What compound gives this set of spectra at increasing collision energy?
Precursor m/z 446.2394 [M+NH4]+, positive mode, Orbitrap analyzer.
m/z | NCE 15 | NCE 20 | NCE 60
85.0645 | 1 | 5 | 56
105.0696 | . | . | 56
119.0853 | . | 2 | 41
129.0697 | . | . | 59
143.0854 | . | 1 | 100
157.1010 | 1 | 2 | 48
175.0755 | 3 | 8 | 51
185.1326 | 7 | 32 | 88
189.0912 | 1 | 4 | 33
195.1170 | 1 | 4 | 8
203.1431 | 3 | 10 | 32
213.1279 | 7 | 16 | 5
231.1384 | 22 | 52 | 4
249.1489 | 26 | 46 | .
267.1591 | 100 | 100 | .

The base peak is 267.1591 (C15H23O4+) when the collision energy is low and 143.0854 (C11H11+) when it is high.
Question: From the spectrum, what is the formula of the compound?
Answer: C21H32O9
Question: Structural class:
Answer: Prenol lipids / Terpene lactones
Question: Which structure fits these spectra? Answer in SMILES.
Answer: C1(O)C(OCCCC(C)C2=C(C)CC3OC(=O)C(=C)C3C2O)OC(CO)C(O)C1O
